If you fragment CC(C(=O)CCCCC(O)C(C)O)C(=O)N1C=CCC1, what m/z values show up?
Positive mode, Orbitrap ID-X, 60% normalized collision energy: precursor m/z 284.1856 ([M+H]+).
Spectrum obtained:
[43.0178:3](C2H3O+) [55.0541:3](C4H7+) [67.0540:9](C5H7+) [69.0696:2](C5H9+) [70.0649:100](C4H8N+) [71.0489:3](C4H7O+) [79.0540:2](C6H7+) [81.0696:8](C6H9+) [93.0697:3](C7H9+) [95.0853:35](C7H11+) [96.0442:6](C5H6NO+) [126.0911:3](C7H12NO+)
